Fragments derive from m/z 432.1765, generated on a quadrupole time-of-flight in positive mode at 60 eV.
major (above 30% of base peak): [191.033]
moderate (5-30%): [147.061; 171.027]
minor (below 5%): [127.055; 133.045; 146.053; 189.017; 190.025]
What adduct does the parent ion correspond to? [M+H]+. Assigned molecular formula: C22H26FN3O3S. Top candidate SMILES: O=C(CN1CCN(C(=O)C2CCCO2)CC1)NC(c1ccc(F)cc1)c1cccs1.
